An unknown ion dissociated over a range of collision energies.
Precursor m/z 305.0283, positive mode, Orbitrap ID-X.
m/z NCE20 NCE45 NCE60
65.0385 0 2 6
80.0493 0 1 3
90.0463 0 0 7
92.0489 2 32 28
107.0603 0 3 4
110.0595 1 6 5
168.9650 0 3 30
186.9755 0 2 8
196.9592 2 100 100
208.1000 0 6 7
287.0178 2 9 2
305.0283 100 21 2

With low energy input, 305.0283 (C14H14BrN2O+) is the prominent product ion; with high energy input, 196.9592 (C8H6BrO+) is.
adduct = [M+H]+
fragments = 196.9592 C8H6BrO+, 168.9650 C7H6Br+, 92.0489 C6H6N+
formula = C14H13BrN2O
smiles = N(Cc1cccnc1)C(=O)c1ccc(C)c(Br)c1
